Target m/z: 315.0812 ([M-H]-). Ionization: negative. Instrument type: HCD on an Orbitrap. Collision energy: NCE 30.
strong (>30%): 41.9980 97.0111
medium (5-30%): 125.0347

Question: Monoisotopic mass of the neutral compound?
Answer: 316.0882
Question: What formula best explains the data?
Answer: C16H16N2O3S
Question: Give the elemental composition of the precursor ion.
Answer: C16H15N2O3S-
Question: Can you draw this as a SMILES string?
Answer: Cc1csc(C(=O)NCc2ccc(-c3c(C)noc3C)o2)c1
